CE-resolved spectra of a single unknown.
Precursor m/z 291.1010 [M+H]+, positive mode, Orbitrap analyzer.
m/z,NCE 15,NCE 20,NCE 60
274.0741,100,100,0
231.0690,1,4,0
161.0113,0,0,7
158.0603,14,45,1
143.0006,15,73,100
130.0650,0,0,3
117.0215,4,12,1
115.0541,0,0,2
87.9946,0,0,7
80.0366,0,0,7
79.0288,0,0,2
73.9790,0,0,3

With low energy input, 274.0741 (C14H13ClN3O+) is the prominent product ion; with high energy input, 143.0006 (C5H4ClN2O+) is.
- Predicted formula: C14H15ClN4O
- Give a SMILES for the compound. Cn1ncc(Cl)c1C(=O)NC1Cc2ccccc2C1N
